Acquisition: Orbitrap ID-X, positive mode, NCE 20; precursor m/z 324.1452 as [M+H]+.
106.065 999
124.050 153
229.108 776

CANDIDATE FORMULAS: C9H18F5N5O2 (-0.4 ppm), C17H17N5O2 (-0.9 ppm), C14H21ClF3N3 (+1.0 ppm), C14H26FNO2S2 (-3.0 ppm), C12H17F4N5O (+3.1 ppm); 17 CHNOPSFCl formulas within 5 ppm
FORMULA: C17H17N5O2
FRAGMENTS: 229.108 C12H13N4O+, 124.050 C5H6N3O+, 106.065 C7H8N+
SMILES: Cc1cn[nH]c1NC(=O)Nc1ccc(Cn2ccccc2=O)cc1
